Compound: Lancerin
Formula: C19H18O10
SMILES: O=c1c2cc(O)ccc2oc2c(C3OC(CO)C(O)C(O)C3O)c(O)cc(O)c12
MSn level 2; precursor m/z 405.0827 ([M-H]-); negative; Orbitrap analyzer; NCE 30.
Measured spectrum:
s, over 30%: 285.0393 [C15H9O6-], 315.0499 [C16H11O7-]
m, 5 to 30%: 405.0808 [C19H17O10-]
w, up to 5%: 257.0444 [C14H9O5-], 297.0389 [C16H9O6-], 327.0492 [C17H11O7-]
